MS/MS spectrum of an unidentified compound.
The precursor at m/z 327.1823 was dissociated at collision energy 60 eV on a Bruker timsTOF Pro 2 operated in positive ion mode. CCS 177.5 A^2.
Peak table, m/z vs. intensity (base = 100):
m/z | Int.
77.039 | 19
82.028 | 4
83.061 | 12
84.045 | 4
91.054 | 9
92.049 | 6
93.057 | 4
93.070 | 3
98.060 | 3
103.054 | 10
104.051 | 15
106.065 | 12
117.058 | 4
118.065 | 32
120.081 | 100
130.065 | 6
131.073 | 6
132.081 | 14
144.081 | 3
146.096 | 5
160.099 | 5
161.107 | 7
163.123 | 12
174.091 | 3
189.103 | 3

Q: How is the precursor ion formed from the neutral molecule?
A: [M+H]+
Q: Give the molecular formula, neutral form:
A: C18H22N4O2
Q: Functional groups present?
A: amide; aniline nitrogen; benzene ring; piperazine
Q: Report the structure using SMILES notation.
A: O=C(CCc1nc(C2CC2)no1)N1CCN(c2ccccc2)CC1
